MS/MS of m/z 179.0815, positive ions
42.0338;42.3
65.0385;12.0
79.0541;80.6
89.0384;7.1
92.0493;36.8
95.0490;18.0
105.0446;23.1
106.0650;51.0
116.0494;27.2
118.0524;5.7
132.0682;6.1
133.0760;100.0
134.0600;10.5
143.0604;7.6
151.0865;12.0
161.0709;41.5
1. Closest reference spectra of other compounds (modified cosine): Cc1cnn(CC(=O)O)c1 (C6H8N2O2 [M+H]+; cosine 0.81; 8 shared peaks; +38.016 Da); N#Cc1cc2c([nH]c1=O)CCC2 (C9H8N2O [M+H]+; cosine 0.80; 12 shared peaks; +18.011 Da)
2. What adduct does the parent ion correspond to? [M+H]+
3. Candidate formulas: C9H10N2O2 (0.0 ppm), C4H11ClN6 (+4.8 ppm)
4. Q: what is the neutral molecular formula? C9H10N2O2
5. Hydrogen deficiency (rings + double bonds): 6
6. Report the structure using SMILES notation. c1nc(N)c(C(=O)O)c2c1CCC2
7. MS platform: Orbitrap ID-X
8. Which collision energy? NCE 60
